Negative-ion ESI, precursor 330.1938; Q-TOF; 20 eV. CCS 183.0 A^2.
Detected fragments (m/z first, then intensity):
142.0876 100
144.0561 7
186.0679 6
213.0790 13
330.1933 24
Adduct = [M-H]-
Formula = C17H25N5O2
Groups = alcohol, urea, benzene ring
Smiles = CC(C)CC(CO)NC(=O)NC(C)c1cccc(-n2cncn2)c1
